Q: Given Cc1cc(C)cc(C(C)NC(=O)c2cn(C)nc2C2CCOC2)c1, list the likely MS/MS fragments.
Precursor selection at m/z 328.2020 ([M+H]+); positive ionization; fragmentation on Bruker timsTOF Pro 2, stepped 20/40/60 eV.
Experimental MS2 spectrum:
mass	105.070	131.086	133.077	133.102	151.087	179.082	196.108	328.202
Relative intensity	0.19	0.11	0.23	1.00	0.21	0.68	0.23	0.14
assignment	C8H9+	C10H11+	C8H9N2+	C10H13+	C8H11N2O+	C9H11N2O2+	C9H14N3O2+	C19H26N3O2+
Ion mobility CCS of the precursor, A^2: 183.7
